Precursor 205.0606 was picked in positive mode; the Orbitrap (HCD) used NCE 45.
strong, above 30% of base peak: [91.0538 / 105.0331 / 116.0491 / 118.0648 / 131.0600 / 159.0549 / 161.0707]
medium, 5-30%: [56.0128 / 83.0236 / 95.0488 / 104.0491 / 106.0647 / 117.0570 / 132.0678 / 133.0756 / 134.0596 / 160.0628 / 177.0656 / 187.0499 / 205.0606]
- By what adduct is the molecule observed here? [M+H]+
- Neutral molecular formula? C10H8N2O3
- Which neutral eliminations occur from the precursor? H2O (water) to 187.0499; CO (carbon monoxide) to 177.0656; CO2 (carbon dioxide) to 161.0707; CH2O2 (formic acid (or H2O + CO)) to 159.0549
- Structure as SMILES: O=C(O)c1ccc(-n2cc[nH]c2=O)cc1
